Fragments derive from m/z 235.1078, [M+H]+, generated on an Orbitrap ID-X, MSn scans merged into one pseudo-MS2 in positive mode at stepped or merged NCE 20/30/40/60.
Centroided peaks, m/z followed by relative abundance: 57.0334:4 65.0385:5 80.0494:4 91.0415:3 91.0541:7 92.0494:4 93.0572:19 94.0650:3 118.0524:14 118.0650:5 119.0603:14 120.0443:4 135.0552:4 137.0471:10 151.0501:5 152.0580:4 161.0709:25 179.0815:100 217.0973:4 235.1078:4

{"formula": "C12H14N2O3", "smiles": "CC1Nc2ccc(C(=O)O)cc2NC(=O)C1C"}
